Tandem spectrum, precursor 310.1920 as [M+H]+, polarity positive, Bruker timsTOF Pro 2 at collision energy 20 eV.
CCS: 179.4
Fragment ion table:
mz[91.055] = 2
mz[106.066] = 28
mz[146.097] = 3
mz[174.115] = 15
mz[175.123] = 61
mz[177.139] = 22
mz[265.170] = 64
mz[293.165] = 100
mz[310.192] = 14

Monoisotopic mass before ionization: 309.1841
Any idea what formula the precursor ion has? C19H24N3O+
For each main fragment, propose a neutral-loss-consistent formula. 293.165 C19H21N2O+; 265.170 C18H21N2+; 177.139 C11H17N2+; 175.123 C11H15N2+; 106.066 C7H8N+
Fragment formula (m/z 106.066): C7H8N+
Losses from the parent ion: H3N (ammonia) to 293.165; CH3NO (formamide (or NH3 + CO)) to 265.170
Key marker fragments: 91.055 = benzyl/tropylium
Formula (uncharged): C19H23N3O
Double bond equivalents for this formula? 10
Q: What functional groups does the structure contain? amide, primary amine, aniline nitrogen, benzene ring, piperazine
Inferred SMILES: Cc1ccccc1N1CCN(C(=O)C(N)c2ccccc2)CC1
